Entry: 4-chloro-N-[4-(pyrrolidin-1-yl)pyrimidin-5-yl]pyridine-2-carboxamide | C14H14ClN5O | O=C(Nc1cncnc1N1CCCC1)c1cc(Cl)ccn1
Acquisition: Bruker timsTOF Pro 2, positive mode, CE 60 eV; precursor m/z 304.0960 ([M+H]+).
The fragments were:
149.0466 100 C6H5N4O+
191.0938 47 C9H11N4O+
114.0111 38 C5H5ClN+
137.0465 24 C5H5N4O+
122.0354 17 C5H4N3O+
95.0243 14
121.0515 6 C5H5N4+
136.0508 5
94.0403 5 C4H4N3+
110.0353 4
164.0822 4
79.0419 3 C5H5N+
Collision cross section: 170.1
